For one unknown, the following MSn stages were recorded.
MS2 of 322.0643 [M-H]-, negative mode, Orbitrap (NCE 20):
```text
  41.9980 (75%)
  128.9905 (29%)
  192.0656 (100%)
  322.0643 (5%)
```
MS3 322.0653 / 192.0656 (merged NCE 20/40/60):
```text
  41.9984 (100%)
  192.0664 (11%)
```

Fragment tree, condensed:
C16H14ClFNO3-, minus C6H4ClF gives C10H10NO3-
FORMULA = C16H15ClFNO3
SMILES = c12ccoc1CCCC2(O)CNC(=O)c1c(F)cccc1Cl
